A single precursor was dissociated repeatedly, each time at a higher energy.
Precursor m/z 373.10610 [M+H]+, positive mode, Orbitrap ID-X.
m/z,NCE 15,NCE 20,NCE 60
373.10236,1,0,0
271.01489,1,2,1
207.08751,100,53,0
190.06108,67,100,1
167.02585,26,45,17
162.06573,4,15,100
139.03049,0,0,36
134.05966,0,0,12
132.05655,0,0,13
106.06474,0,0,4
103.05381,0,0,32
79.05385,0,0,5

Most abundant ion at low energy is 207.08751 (C9H11N4O2+); at high energy it is 162.06573 (C8H8N3O+).
- Can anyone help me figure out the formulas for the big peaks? 207.08751 C9H11N4O2+, 190.06108 C9H8N3O2+, 167.02585 C9H8ClO+, 162.06573 C8H8N3O+, 139.03049 C8H8Cl+, 134.05966 C8H8NO+, 103.05381 C8H7+
- Identify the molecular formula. C18H17ClN4O3
- Elucidated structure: Cc1nc2cc[nH]n2c(=O)c1CC(=O)NC1CCOc2c(Cl)cccc21
